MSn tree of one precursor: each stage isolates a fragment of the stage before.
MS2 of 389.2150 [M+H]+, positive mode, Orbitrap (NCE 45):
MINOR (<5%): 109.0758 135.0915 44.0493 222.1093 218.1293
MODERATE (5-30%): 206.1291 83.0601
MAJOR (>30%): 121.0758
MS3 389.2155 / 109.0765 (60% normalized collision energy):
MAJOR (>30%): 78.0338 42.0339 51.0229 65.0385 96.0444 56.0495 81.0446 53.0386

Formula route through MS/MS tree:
C21H27F2N4O+, minus C15H18F2N2O gives C6H9N2+
Formula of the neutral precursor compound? C21H26F2N4O. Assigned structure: c1ccc(F)c(CCCN2CC(NC(=O)C3CC3)C(c3nccn3C)C2)c1F.
